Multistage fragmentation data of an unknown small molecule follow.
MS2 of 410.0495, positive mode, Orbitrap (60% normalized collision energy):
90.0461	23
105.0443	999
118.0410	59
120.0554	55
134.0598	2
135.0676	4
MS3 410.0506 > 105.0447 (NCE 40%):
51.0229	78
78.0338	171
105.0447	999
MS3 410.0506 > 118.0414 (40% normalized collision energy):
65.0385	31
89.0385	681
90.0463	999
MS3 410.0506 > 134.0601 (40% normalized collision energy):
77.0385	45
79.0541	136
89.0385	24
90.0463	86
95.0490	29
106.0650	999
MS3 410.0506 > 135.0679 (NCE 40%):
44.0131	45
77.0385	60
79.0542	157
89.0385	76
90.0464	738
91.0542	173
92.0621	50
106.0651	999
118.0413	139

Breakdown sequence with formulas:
C20H17BrN3O2+ -(C14H12BrNO2)-> C6H5N2+
C20H17BrN3O2+ -(C12H11BrN3O)-> C8H6O+
C20H17BrN3O2+ -(C12H9BrN2O)-> C8H8NO+
C20H17BrN3O2+ -(C12H8BrN2O)-> C8H9NO+
1. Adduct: [M+H]+
2. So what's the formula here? C20H16BrN3O2
3. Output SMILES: O=C(NN=Cc1ccncc1)c1ccc(COc2ccccc2Br)cc1
